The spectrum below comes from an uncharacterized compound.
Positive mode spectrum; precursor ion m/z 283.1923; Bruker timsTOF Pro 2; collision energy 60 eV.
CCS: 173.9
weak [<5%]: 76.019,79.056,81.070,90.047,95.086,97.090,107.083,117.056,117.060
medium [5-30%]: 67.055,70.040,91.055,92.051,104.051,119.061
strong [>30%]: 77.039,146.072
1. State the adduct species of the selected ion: [M+H]+
2. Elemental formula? C17H22N4
3. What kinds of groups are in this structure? secondary amine; benzene ring
4. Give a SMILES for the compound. c1ccc(-n2cnnc2CNCC2CCC3CC3C2)cc1
